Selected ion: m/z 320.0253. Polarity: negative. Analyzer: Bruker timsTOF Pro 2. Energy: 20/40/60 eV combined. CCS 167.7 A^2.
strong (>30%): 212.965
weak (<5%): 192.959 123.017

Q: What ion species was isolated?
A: [M-H]-
Q: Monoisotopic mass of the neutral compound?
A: 321.0330
Q: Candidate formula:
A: C10H10F3N5S2
Q: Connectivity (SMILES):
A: Nc1cccc(CSc2nnc(NCC(F)(F)F)s2)n1
